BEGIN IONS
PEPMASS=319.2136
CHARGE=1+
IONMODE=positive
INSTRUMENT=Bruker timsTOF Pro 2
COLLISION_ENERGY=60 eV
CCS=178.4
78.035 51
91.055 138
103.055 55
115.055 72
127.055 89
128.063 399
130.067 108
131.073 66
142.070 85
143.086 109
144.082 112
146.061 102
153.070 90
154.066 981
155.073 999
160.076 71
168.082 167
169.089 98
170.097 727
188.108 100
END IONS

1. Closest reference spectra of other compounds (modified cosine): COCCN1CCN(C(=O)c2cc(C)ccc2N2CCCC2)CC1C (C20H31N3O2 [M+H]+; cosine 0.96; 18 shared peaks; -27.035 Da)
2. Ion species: [M+H]+
3. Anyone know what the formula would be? C17H26N4O2
4. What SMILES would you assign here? O=C(NCCNC(=O)c1cc(C)ccc1N1CCCC1)N(C)C
